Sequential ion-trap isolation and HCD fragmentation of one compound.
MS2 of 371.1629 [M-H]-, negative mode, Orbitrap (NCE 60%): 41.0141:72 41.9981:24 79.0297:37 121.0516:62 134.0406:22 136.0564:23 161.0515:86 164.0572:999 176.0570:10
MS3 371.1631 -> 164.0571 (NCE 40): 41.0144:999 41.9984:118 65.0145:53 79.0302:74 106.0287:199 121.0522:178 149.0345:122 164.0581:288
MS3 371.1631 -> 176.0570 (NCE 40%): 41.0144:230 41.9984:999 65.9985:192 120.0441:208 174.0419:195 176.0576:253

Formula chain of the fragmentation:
C18H20FN6O2- -(C12H14FNO)-> C6H6N5O-
C18H20FN6O2- -(C11H14FNO)-> C7H6N5O-
Best-fit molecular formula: C18H21FN6O2. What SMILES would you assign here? Cn1ncc2c(=O)[nH]c(NCC(c3ccc(F)cc3)N3CCOCC3)nc21.
